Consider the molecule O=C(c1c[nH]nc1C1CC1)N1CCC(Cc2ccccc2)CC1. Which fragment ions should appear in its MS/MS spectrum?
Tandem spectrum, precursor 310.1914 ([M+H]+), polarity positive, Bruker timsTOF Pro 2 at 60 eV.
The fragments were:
≤ 5 % at m/z 77.0391 [C6H5+] / 82.0657 [C5H8N+] / 90.0343 [C6H4N+] / 92.0373 [C5H4N2+] / 105.0706 [C8H9+] / 108.0450 [C6H6NO+] / 119.0612 [C7H7N2+] / 131.0862 [C10H11+].
5–30 % at m/z 109.0408 [C5H5N2O+] / 115.0549 [C9H7+] / 117.0701 [C9H9+] / 129.0704 [C10H9+].
> 30 % at m/z 80.0501 [C5H6N+] / 91.0547 [C7H7+] / 107.0612 [C6H7N2+] / 135.0560 [C7H7N2O+].
